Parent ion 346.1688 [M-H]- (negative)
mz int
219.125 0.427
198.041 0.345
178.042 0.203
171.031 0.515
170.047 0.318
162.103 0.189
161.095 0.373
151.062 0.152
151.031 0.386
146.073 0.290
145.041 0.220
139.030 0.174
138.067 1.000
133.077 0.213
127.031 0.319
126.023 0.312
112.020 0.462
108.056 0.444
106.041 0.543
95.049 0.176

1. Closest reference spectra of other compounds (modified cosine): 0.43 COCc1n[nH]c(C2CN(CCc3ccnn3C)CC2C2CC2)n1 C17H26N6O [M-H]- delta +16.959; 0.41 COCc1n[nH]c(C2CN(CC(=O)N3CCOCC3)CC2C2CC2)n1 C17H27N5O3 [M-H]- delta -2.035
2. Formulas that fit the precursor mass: C17H22FN5O2 (+0.9 ppm), C17H30FNOS2 (+2.3 ppm), C17H31ClNO2P (-5.8 ppm), C19H25NO5 (+8.1 ppm); 37 CHNOPSFCl formulas within 10 ppm
3. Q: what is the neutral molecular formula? C17H22FN5O2
4. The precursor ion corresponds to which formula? C17H21FN5O2-
5. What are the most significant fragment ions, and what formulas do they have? 138.067 C6H8N3O-; 108.056 C5H6N3-; 106.041 C5H4N3-
6. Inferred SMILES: COCc1n[nH]c(C2CN(c3nc(OC)ccc3F)CC2C2CC2)n1
7. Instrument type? Bruker timsTOF Pro 2
8. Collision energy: 60 eV
9. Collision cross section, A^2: 188.6
